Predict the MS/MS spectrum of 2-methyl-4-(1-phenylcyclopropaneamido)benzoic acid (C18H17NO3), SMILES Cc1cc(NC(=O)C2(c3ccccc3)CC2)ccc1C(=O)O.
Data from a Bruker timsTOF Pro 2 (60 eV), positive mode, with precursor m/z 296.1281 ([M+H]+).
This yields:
77.0394:143[C6H5+] 79.0551:40[C6H7+] 89.0393:28[C7H5+] 91.0549:681[C7H7+] 115.0548:999[C9H7+] 117.0702:339[C9H9+] 122.0607:27[C7H8NO+] 193.0891:22[C14H11N+]
CCS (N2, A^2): 175.7
